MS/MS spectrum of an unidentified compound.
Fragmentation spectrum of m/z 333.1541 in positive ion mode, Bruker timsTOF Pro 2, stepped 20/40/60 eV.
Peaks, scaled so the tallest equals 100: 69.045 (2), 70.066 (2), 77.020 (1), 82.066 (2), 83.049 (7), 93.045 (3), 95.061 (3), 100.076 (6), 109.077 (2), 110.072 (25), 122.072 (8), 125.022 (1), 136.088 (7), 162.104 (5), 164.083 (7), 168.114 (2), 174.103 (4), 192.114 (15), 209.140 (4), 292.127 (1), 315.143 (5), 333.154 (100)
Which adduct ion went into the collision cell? [M+H]+. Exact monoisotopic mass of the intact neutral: 332.1460. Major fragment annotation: 315.143 C14H18F3N4O+, 209.140 C10H17N4O+, 100.076 C5H10NO+, 95.061 C5H7N2+, 83.049 C5H7O+. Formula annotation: C14H19F3N4O2. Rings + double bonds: 6. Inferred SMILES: Cc1nccc(NC2COCCC2NC(=O)CCC(F)(F)F)n1.
